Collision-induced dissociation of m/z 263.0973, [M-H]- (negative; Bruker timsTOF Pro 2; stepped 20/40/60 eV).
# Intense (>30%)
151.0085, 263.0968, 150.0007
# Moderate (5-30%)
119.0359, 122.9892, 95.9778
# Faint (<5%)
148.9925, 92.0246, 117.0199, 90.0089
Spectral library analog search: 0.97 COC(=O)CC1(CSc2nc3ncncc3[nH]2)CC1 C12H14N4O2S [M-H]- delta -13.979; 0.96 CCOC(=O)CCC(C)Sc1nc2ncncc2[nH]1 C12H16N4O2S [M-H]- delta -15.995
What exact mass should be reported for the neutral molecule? 264.1045
Which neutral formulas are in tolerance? C12H22ClO2P (-0.1 ppm), C12H16N4OS (+0.4 ppm), C17H13FN2 (-6.4 ppm); 19 CHNOPSFCl formulas within 10 ppm
Give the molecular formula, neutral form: C12H16N4OS
Main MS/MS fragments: 151.0085 C5H3N4S-; 148.9925 C5HN4S-; 119.0359 C5H3N4-
Identify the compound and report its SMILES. COC1CCCC(Sc2nc3ncncc3[nH]2)C1
Identified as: 8-[(3-methoxycyclohexyl)sulfanyl]-7H-purine
